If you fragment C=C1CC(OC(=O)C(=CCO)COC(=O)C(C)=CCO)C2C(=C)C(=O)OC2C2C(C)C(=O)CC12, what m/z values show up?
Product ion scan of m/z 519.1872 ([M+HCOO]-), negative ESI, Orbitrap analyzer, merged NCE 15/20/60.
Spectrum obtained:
115.0400 (100), 113.0244 (31), 229.0708 (22), 97.0293 (17), 159.0298 (13), 357.1320 (10), 85.0292 (9), 69.0343 (8), 44.9980 (3), 261.1118 (3), 71.0499 (3), 131.0349 (3)
